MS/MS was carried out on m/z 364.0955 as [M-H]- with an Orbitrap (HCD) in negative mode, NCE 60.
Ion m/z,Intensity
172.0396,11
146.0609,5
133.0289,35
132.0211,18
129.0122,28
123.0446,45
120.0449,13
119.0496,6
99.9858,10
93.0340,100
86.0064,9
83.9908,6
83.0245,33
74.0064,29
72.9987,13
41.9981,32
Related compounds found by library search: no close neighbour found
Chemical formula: C16H19N3O5S
Indicative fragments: 41.9981 = cyanate
State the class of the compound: Beta lactams
Classification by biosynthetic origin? Amino acids and Peptides > β-lactams > Penicillins
Please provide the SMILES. CC1(C)SC2C(NC(=O)C(N)c3ccc(O)cc3)C(=O)N2C1C(=O)O
Name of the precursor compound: amoxicillin
Organism(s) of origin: Podophyllum peltatum, Arundo donax
